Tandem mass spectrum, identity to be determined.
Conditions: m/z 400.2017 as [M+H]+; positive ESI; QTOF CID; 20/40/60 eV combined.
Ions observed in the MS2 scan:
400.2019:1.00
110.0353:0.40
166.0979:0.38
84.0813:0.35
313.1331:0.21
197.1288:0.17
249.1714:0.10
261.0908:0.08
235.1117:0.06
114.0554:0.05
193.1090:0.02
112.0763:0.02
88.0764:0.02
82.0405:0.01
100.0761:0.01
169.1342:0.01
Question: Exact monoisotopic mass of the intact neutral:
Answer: 399.1940
Question: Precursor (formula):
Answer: C17H30N5O4S+
Question: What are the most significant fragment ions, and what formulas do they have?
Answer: 166.0979 C8H12N3O+; 110.0353 C4H4N3O+; 84.0813 C5H10N+
Question: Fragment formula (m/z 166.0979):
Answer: C8H12N3O+
Question: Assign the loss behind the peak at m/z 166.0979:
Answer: C9H18N2O3S
Question: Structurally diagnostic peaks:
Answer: 84.0813 = tetrahydropyridinium (piperidine type)
Question: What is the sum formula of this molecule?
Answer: C17H29N5O4S
Question: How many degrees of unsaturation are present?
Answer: 6
Question: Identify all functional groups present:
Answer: sulfonamide; urea; piperidine; morpholine; pyrazole
Question: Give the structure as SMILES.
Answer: CC(C)Cn1cc(NC(=O)N2CCCC(S(=O)(=O)N3CCOCC3)C2)cn1
